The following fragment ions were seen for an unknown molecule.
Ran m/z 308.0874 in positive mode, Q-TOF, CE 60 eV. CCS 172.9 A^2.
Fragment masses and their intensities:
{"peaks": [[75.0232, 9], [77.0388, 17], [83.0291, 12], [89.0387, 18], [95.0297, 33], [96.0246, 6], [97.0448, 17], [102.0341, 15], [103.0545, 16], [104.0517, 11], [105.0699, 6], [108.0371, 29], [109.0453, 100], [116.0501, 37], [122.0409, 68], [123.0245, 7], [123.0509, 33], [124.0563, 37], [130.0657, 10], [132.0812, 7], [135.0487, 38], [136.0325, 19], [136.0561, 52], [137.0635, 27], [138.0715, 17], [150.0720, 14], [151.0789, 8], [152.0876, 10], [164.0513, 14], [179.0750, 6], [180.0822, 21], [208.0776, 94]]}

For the [M+H]+ case the neutral comes to 308.0874 - 1.0073 = 307.0801 Da.
Filtering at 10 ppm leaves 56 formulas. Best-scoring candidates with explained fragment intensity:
C9H9F4N7O -1.1 ppm, 100%
C19H11F2NO -2.4 ppm, 100%
C14H14FN3O2S +3.4 ppm, 100%
Although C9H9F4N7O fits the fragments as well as C14H14FN3O2S does, the formula is C14H14FN3O2S (+3.4 ppm, RDBE 9).
Main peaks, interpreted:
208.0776 C11H11FNO2+, loss of C3H4N2S
180.0822 C10H11FNO+, loss of C4H4N2OS
136.0561 C8H7FN+, loss of C6H8N2O2S
124.0563 C7H7FN+, loss of C7H8N2O2S
122.0409 C7H5FN+, loss of C7H10N2O2S
109.0453 C7H6F+, loss of C7H9N3O2S; fluorobenzyl
108.0371 C7H5F+, loss of C7H10N3O2S
97.0448 C6H6F+, loss of C8H9N3O2S
95.0297 C6H4F+, loss of C8H11N3O2S
The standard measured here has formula C14H14FN3O2S and structure c1csc(NC(=O)c2ccc(N3CCOCC3)c(F)c2)n1.
